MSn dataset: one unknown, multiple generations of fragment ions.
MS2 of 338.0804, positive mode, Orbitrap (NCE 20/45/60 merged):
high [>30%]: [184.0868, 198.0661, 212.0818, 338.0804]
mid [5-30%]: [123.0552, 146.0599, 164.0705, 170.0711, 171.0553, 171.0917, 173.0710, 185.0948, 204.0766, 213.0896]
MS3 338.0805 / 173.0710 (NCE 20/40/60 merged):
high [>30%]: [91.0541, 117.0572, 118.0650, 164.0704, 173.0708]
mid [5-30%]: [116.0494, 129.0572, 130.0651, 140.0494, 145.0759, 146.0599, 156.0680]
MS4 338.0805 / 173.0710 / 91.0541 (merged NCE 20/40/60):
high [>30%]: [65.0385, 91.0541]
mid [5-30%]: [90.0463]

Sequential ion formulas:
C14H16N3O5S+, minus C4H7NO4S gives C10H9N2O+
{"adduct": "[M+H]+", "formula": "C14H15N3O5S", "smiles": "CS(=O)(=O)C(C)C(=O)Nc1cccc(-n2ccc(C(=O)O)n2)c1"}
